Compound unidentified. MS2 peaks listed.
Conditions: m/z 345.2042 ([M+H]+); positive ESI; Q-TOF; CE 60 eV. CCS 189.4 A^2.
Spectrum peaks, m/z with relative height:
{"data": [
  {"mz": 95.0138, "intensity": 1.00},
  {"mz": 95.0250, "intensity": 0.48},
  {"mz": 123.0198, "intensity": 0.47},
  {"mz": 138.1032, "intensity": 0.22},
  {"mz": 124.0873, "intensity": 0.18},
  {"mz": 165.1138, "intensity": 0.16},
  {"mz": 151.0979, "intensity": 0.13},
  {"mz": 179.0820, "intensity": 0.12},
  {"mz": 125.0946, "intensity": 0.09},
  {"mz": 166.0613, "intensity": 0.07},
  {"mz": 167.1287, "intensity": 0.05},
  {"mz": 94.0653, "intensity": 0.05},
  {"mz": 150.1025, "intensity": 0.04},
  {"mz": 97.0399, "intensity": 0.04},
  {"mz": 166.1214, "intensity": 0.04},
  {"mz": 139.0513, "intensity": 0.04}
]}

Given [M+H]+, one obtains M = 345.2042 - 1.0073 = 344.1969 Da.
Elemental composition C17H24N6O2 (+2.5 ppm, RDBE 9), picked from 38 formulas within 10 ppm.
My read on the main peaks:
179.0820 C9H11N2O2+, loss of C8H14N4
165.1138 C8H13N4+, loss of C9H12N2O2
151.0979 C7H11N4+, loss of C10H14N2O2
138.1032 C7H12N3+, loss of C10H13N3O2
124.0873 C6H10N3+, loss of C11H15N3O2
123.0198 C5H3N2O2+, loss of C12H22N4
95.0250 C4H3N2O+, loss of C13H22N4O
Fragmentation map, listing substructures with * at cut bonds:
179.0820 *C(=O)c1ccc(=O)n(CCCC)n1
165.1138 *N1CCn2c(nnc2C(C)C)C1
123.0198 *C(=O)c1ccc(=O)n(*)n1
95.0250 *c1ccc(=O)n(*)n1
The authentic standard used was 2-butyl-6-[3-(propan-2-yl)-5H,6H,7H,8H-[1,2,4]triazolo[4,3-a]pyrazine-7-carbonyl]-2,3-dihydropyridazin-3-one, C17H24N6O2, SMILES CCCCn1nc(C(=O)N2CCn3c(nnc3C(C)C)C2)ccc1=O.
